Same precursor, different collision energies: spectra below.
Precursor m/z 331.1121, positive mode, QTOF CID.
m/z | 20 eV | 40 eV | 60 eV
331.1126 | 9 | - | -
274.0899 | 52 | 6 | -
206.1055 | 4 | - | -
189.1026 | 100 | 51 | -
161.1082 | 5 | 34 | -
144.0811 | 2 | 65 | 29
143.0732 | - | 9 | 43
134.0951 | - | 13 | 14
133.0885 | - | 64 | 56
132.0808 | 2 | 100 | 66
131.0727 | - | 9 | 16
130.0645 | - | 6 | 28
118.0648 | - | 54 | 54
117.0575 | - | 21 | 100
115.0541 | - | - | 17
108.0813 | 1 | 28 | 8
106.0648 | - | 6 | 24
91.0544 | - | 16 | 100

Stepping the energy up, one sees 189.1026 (C11H13N2O+) lose its lead to 117.0575 (C8H7N+).
ADDUCT	[M+H]+
FRAGMENTS	274.0899 C15H16NO2S+; 189.1026 C11H13N2O+; 161.1082 C10H13N2+; 144.0811 C10H10N+; 143.0732 C10H9N+; 133.0885 C9H11N+; 132.0808 C9H10N+; 131.0727 C9H9N+
FORMULA	C17H18N2O3S
SMILES	O=C1NCCC1Nc1cccc(CS(=O)(=O)c2ccccc2)c1
NAME	3-({3-[(benzenesulfonyl)methyl]phenyl}amino)pyrrolidin-2-one
